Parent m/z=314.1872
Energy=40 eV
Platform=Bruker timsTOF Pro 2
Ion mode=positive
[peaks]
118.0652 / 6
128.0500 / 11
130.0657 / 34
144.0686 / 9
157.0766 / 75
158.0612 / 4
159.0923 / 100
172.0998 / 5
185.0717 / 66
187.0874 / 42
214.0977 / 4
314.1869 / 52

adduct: [M+H]+
formula: C18H23N3O2
smiles: CNc1cc(C(=O)N2CCCC(COC)C2)c2ccccc2n1
